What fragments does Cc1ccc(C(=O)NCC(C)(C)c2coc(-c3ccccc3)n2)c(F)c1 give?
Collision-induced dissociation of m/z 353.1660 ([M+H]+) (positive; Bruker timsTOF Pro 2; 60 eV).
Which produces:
+++ [>30%] | 109.0452 [C7H6F+] 137.0403 [C8H6FO+]
++ [5-30%] | 77.0386 [C6H5+] 83.0293 105.0338 [C7H5O+]
+ [<5%] | 104.0497 [C7H6N+] 157.0886 [C11H11N+]
